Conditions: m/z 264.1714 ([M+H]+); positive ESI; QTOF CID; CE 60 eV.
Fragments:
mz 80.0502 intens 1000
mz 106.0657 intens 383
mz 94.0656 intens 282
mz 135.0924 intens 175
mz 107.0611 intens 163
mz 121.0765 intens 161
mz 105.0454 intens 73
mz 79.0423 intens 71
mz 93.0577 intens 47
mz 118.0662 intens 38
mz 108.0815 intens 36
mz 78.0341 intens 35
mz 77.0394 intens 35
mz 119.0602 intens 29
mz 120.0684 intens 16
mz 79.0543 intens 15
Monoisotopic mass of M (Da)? 263.1634. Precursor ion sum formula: C14H22N3O2+. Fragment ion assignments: 135.0924 C8H11N2+; 121.0765 C7H9N2+; 107.0611 C6H7N2+; 106.0657 C7H8N+; 105.0454 C6H5N2+; 94.0656 C6H8N+; 80.0502 C5H6N+; 79.0423 C5H5N+. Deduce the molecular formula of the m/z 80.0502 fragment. C5H6N+. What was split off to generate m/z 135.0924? C6H11NO2. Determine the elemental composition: C14H21N3O2. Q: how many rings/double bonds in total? 6. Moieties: urea, pyridine. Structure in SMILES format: CC(c1ccncc1)N(C)C(=O)NC1CCOCC1. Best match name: 1-methyl-3-(oxan-4-yl)-1-[1-(pyridin-4-yl)ethyl]urea.
